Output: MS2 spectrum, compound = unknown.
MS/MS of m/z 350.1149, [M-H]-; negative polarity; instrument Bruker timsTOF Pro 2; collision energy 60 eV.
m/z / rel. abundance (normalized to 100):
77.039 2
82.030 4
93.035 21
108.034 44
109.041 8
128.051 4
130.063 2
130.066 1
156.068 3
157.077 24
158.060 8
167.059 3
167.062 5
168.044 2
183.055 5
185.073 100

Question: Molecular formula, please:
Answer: C19H17N3O4
Question: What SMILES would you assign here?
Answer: C(=O)(CCNC(=O)c1ccco1)Nc1cccnc1Oc1ccccc1
